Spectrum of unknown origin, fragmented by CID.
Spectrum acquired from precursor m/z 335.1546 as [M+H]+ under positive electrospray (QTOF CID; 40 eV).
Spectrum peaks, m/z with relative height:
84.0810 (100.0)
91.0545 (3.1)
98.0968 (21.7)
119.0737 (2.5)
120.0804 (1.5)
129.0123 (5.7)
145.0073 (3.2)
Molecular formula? C16H22N4O2S
SMILES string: Cn1cc(S(=O)(=O)N(CCN2CCCC2)c2ccccc2)cn1
